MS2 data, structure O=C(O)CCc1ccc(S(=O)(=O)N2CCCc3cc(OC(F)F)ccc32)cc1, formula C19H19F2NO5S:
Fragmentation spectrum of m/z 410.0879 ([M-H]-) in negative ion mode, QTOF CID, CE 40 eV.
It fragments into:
mz,intensity,formula
103.0554,36,C8H7-
104.0635,47,C8H8-
119.0503,53,C8H7O-
121.0660,23,C8H9O-
139.9942,180,C6H4O2S-
148.0533,149,C9H8O2-
149.0598,113,C9H9O2-
167.0174,999,C8H7O2S-
168.0249,783,
198.0738,251,C10H10F2NO-
213.0233,268,
Ion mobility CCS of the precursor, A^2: 178.0
